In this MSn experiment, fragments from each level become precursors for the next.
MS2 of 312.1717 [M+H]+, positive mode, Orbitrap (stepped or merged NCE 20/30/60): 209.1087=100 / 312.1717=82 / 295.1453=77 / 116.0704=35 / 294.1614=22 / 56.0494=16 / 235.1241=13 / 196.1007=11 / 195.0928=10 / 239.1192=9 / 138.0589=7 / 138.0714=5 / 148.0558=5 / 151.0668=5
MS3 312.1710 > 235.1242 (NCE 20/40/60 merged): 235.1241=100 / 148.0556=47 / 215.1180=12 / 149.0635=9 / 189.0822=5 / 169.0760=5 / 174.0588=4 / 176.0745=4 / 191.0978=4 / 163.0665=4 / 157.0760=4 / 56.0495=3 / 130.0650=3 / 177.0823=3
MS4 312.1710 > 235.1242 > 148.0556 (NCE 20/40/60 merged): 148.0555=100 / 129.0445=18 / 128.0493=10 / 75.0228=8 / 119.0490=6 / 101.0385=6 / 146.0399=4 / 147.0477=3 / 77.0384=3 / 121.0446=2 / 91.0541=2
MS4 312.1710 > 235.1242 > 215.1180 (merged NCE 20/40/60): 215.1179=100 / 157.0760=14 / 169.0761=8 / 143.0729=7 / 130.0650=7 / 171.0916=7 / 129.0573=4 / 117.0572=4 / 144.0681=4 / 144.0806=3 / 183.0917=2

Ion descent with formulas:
C15H23FN3O3+ -(C2H7NO2)-> C13H16FN2O+ -(C4H9NO)-> C9H7FN+
C15H23FN3O3+ -(C2H7NO2)-> C13H16FN2O+ -(FH)-> C13H15N2O+
- Molecular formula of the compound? C15H22FN3O3
- Compound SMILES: CC(=O)N(CC(O)CN)c1ccc(N2CCOCC2)c(F)c1
- Known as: BL6BV7F8EG
